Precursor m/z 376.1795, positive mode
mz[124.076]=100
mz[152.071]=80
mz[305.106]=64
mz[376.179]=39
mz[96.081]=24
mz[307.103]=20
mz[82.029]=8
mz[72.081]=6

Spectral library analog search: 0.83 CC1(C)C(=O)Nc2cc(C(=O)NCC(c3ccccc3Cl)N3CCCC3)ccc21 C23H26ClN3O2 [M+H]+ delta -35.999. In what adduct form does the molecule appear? [M+H]+. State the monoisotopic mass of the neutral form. 375.1714. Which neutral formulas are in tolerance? C20H26ClN3O2 (+2.3 ppm), C12H31Cl2N7S (-4.4 ppm), C15H26ClF4N3O (+5.8 ppm), C13H31FN3O4PS (-9.2 ppm); 73 CHNOPSFCl formulas within 10 ppm. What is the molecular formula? C20H26ClN3O2. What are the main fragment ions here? 305.106 C16H18ClN2O2+; 152.071 C8H10NO2+; 124.076 C7H10NO+. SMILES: Cc1nc(C(C)C)oc1C(=O)NCC(c1ccccc1Cl)N1CCCC1. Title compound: N-[2-(2-chlorophenyl)-2-(pyrrolidin-1-yl)ethyl]-4-methyl-2-(propan-2-yl)-1,3-oxazole-5-carboxamide. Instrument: Bruker timsTOF Pro 2. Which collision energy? stepped 20/40/60 eV. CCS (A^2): 194.5.
